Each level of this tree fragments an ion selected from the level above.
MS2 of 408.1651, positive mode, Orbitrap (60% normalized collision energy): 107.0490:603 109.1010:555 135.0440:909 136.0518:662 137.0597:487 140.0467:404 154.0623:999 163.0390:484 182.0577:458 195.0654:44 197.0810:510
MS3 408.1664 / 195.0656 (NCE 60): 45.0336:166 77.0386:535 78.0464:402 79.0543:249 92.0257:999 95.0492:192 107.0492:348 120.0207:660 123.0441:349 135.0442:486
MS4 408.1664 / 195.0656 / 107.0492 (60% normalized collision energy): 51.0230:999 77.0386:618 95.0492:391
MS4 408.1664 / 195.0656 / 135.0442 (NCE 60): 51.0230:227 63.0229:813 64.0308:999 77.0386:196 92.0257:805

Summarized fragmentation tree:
C20H26NO8+, minus C10H15NO4 gives C10H11O4+, minus C3H4O3 gives C7H7O+
C20H26NO8+, minus C10H15NO4 gives C10H11O4+, minus C2H4O2 gives C8H7O2+
adduct: [M+NH4]+
formula: C20H22O8
class: Isoflavanquinones
np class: Shikimates and Phenylpropanoids > Lignans
name: Abruquinone b
smiles: COC1=C(OC)C(=O)C(C2COc3c(cc(OC)c(OC)c3OC)C2)=CC1=O
reported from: Abrus precatorius
